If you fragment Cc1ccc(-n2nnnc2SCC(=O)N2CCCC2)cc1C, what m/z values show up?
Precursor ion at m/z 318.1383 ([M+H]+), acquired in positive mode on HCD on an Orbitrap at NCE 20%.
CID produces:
30-100%: m/z 144.047 [C6H10NOS+],102.037 [C4H8NS+]
5-30%: m/z 116.052 [C5H10NS+],247.126,219.058
0-5%: m/z 98.060 [C5H8NO+],191.064,72.080 [C4H10N+]
